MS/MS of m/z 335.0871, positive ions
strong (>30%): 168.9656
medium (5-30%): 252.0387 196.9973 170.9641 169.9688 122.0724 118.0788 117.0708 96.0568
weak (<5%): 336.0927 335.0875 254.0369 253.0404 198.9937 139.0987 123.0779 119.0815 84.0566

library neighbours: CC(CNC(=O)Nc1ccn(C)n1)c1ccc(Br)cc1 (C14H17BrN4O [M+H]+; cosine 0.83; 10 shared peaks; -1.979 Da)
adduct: [M+H]+
formula: C15H19BrN4
smiles: CC(Cc1ccc(Br)cc1)NC1CCc2ncnn2C1
instrument: Bruker timsTOF Pro 2
collision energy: 40 eV
ccs: 161.3
